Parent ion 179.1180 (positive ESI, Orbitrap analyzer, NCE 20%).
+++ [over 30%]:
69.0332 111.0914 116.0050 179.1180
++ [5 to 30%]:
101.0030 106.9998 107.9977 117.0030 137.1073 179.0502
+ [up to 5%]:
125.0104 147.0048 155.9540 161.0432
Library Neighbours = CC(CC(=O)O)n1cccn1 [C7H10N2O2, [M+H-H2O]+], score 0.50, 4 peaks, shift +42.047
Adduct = [M+H-H2O]+
Formula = C10H16N2O2
Fragments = 137.1073 C8H13N2+, 111.0914 C6H11N2+, 69.0332 C4H5O+
Groups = carboxylic acid; pyrazole
Smiles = Cc1nn(C(C)CC(=O)O)c(C)c1C
